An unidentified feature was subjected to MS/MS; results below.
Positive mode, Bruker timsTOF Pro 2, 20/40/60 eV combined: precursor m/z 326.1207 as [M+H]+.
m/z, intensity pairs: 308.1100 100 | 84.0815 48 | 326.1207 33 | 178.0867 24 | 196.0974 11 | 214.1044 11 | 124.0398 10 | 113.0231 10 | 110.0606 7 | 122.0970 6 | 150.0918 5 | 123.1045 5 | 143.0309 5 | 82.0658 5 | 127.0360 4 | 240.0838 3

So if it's [M+H]+, the molecule itself is 326.1207 - 1.0073 = 325.1134 Da.
Entry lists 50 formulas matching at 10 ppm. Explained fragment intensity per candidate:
C11H15N7O5 -0.1 ppm, 100%
C9H17F2N7O2S +0.5 ppm, 100%
C16H17F2NO4 +2.6 ppm, 100%
C9H20N5O6P -5.2 ppm, 100%
Coverage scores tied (C16H17F2NO4, C11H15N7O5); formula set to C16H17F2NO4 (+2.6 ppm, RDBE 8).
Candidate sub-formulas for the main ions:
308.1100 C16H16F2NO3+, loss of water (H2O)
214.1044 C11H14F2NO+, loss of C5H4O3
196.0974 C10H14NO3+, loss of C6H4F2O
178.0867 C10H12NO2+, loss of C6H6F2O2
124.0398 C6H6NO2+, loss of C10H12F2O2
113.0231 C5H5O3+, loss of C11H13F2NO
84.0815 C5H10N+, loss of C11H8F2O4; tetrahydropyridinium (piperidine type)
Structural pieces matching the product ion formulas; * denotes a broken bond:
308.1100 *C(=O)C1CC1C(=O)N1CCC(Oc2ccc(F)cc2F)CC1
214.1044 *N1CCC(Oc2ccc(F)cc2F)CC1
196.0974 *C1CCN(C(=O)C2CC2C(=O)O)CC1
178.0867 *C(=O)C1CC1C(=O)N1CCC(*)CC1
Taken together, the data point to O=C(O)C1CC1C(=O)N1CCC(Oc2ccc(F)cc2F)CC1 (C16H17F2NO4).
